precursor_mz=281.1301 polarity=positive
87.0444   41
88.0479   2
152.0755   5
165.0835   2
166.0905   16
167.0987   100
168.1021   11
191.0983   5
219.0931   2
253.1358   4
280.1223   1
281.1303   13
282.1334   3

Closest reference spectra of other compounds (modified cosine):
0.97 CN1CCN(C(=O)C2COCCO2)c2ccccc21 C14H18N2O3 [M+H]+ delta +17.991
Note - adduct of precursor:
[M+H]+
Formula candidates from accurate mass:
C7H17FN8OS (-0.7 ppm), C14H17FN2O3 (+1.8 ppm), C10H16N8S (+3.4 ppm); 24 CHNOPSFCl formulas within 10 ppm
Give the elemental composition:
C14H17FN2O3
What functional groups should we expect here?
amide, aniline nitrogen, benzene ring, aryl fluoride
SMILES:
CN1CCN(C(=O)C2COCCO2)c2cc(F)ccc21
Structure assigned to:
4-(1,4-dioxane-2-carbonyl)-6-fluoro-1-methyl-1,2,3,4-tetrahydroquinoxaline
Which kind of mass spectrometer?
Bruker timsTOF Pro 2
Energy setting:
20 eV
CCS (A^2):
158.7
